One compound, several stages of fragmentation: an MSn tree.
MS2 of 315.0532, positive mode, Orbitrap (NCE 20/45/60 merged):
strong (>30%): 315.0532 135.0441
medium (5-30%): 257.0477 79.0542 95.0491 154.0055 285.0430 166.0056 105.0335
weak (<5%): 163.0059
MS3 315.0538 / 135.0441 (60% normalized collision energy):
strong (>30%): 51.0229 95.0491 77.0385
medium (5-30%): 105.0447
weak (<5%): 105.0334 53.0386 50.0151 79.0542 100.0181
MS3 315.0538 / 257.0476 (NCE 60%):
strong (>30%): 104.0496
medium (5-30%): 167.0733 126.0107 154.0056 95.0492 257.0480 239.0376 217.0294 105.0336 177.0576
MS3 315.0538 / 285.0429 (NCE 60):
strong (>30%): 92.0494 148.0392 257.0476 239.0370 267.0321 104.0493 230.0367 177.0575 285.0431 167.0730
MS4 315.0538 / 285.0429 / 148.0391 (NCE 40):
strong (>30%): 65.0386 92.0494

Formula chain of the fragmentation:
C16H12ClN2O3+, minus C8H5ClN2O gives C8H7O2+
C16H12ClN2O3+, minus C2H2O2 gives C14H10ClN2O+
C16H12ClN2O3+, minus CH2O gives C15H10ClN2O2+
Question: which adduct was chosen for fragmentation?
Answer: [M+H]+
Question: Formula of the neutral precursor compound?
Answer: C16H11ClN2O3
Question: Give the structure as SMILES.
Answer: O=c1[nH]c(Cc2cccc3c2OCO3)nc2cc(Cl)ccc12
